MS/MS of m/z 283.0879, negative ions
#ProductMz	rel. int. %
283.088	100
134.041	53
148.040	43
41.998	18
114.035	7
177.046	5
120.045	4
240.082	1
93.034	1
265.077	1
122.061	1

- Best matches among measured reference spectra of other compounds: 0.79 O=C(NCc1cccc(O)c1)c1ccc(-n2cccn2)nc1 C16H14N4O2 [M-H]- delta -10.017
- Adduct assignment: [M-H]-
- Formulas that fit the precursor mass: C8H17FN4O4S (-1.0 ppm), C11H22ClO4P (+2.7 ppm), C16H13FN2O2 (-3.3 ppm), C10H21ClN2O3S (-3.4 ppm), C8H15ClF2N6O (-4.3 ppm); 16 CHNOPSFCl formulas within 5 ppm
- Elemental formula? C16H13FN2O2
- Peak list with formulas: 177.046 C9H6FN2O-, 148.040 C8H6NO2-, 134.041 C8H5FN-, 114.035 C8H4N-, 41.998 CNO-
- Inferred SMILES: O=C(NCc1cccc(O)c1)c1cc2cc(F)ccc2[nH]1
- Which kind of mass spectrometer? Orbitrap ID-X
- Energy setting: stepped or merged NCE 20/30/60
